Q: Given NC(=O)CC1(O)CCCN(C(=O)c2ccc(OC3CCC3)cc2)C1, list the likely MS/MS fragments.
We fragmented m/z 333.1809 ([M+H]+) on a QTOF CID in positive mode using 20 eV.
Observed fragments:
333.1820 / 32 C18H25N2O4+
315.1713 / 7 C18H23N2O3+
298.1449 / 4 C18H20NO3+
175.0759 / 100 C11H11O2+
141.1027 / 53 C7H13N2O+
121.0287 / 14 C7H5O2+
96.0807 / 4 C6H10N+
82.0650 / 6 C5H8N+
Collision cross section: 183.6
